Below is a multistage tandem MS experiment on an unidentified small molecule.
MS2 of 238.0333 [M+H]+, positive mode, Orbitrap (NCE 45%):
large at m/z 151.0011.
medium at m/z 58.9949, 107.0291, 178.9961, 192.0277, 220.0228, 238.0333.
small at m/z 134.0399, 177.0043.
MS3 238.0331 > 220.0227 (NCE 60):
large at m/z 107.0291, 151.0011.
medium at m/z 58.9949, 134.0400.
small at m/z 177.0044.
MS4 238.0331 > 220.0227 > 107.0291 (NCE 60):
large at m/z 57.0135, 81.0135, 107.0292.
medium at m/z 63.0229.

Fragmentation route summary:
C11H9FNO2S+ -(H2O)-> C11H7FNOS+
1. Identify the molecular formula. C11H8FNO2S
2. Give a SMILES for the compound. Cc1nc(C(=O)O)c(-c2ccc(F)cc2)s1
